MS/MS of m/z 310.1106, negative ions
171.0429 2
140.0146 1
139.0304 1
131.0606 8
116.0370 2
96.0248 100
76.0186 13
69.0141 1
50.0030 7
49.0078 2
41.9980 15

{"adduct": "[M-H]-", "neutral_mass": "311.1182", "formula": "C16H14FN5O", "smiles": "Cn1cc(-c2ncccc2CNC(=O)c2cncc(F)c2)cn1", "instrument": "Orbitrap ID-X", "collision_energy": "NCE 60"}
